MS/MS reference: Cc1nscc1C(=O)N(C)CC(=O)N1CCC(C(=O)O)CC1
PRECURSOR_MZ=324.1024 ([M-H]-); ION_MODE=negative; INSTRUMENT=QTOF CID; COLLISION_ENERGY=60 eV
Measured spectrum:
>30% | 181.008, 128.071, 180.000
5-30% | 164.976, 96.046, 128.017, 98.007, 112.993, 153.013, 111.986, 137.035, 195.024, 136.982
<5% | 127.008, 165.985, 106.017
